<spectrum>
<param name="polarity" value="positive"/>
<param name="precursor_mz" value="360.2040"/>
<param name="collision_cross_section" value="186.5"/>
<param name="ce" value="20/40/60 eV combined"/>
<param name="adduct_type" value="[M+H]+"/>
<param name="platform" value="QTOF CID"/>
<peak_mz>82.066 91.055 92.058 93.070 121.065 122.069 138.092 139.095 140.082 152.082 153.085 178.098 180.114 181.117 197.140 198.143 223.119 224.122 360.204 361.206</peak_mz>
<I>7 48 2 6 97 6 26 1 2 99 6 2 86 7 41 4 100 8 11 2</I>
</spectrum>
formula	C18H25N5O3
smiles	COc1ccccc1CNC(=O)NCCCn1nc2n(c1=O)CCCC2
